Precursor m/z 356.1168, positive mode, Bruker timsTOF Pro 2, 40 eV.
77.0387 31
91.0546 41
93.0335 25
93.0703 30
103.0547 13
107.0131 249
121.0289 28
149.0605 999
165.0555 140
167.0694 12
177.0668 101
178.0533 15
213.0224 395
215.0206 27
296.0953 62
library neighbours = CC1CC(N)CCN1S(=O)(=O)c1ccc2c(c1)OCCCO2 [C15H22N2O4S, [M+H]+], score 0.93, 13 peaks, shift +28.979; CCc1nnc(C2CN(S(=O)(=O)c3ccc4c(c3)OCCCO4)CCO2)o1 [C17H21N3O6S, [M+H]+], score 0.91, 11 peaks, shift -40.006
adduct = [M+H]+
neutral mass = 355.1090
candidate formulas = C12H18ClN9S (+0.2 ppm), C16H21NO6S (+1.6 ppm), C12H22F5NOS2 (+9.1 ppm); 84 CHNOPSFCl formulas within 10 ppm
formula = C16H21NO6S
fragments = 296.0953 C14H18NO4S+, 213.0224 C9H9O4S+, 149.0605 C9H9O2+, 107.0131 C6H3O2+, 91.0546 C7H7+
smiles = COC(=O)C1CCCCN1S(=O)(=O)c1ccc2c(c1)OCCCO2
name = methyl 1-(3,4-dihydro-2H-1,5-benzodioxepine-7-sulfonyl)piperidine-2-carboxylate
